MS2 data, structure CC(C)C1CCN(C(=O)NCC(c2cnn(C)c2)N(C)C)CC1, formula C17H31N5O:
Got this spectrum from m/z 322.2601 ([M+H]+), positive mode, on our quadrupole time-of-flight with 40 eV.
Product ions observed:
- 69.0698, 295
- 98.0966, 170
- 109.1012, 71
- 112.0760, 276
- 112.1124, 240
- 126.1279, 85
- 128.1438, 95
- 154.1232, 999
Ion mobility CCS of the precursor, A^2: 187.1
